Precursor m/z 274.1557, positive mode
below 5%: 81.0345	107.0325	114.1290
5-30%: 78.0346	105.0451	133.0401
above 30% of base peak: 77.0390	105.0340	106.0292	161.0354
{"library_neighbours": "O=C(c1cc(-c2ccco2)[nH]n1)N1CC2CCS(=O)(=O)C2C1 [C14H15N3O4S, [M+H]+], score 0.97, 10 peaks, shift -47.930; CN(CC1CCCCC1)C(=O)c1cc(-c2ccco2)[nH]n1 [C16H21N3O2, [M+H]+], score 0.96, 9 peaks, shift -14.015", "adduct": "[M+H]+", "candidate_formulas": "C10H22F3N3S (-0.8 ppm), C12H20FN3O3 (-1.6 ppm), C15H19N3O2 (+2.6 ppm), C12H23ClF3N (+4.8 ppm), C12H23N3O2S (-9.8 ppm); 13 CHNOPSFCl formulas within 10 ppm", "formula": "C15H19N3O2", "fragments": "161.0354 C8H5N2O2+; 105.0451 C6H5N2+; 105.0340 C7H5O+; 78.0346 C5H4N+; 77.0390 C6H5+", "rdbe": "8", "groups": "amide, piperidine, furan, pyrazole", "smiles": "CC1CC(C)CN(C(=O)c2cc(-c3ccco3)[nH]n2)C1", "instrument": "Bruker timsTOF Pro 2", "collision_energy": "60 eV", "ccs": "163.0"}
